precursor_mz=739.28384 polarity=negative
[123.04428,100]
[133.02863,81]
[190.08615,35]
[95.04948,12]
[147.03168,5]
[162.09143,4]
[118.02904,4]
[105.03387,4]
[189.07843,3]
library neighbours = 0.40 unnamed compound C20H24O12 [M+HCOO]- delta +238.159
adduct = [M-H]-
neutral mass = 740.2914
formula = C37H48N4O8S2
groups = carboxylic acid; amide; phenol; aniline nitrogen; sulfonamide; thioether; benzene ring
smiles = CCCCC1(CCCC)CN(c2ccccc2)c2cc(SC)c(OCC(=O)NC(C(=O)NC(CC)C(=O)O)c3ccc(O)cc3)cc2S(=O)(=O)N1
name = Odevixibat
instrument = Orbitrap ID-X
collision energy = NCE 60
